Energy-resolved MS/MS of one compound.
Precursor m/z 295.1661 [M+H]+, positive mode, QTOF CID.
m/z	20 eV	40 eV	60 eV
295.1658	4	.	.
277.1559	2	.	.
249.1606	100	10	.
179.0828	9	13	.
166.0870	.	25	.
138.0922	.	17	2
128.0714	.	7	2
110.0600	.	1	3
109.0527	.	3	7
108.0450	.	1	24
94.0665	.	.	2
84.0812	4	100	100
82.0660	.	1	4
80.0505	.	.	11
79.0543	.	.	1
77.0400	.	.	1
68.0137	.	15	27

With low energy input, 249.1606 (C14H21N2O2+) is the prominent product ion; with high energy input, 84.0812 (C5H10N+) is.
1. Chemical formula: C15H22N2O4
2. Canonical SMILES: n1oc(C(=O)N2CCCCC2C(=O)O)cc1C(CC)CC
3. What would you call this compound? (2R)-1-[3-(pentan-3-yl)-1,2-oxazole-5-carbonyl]piperidine-2-carboxylic acid
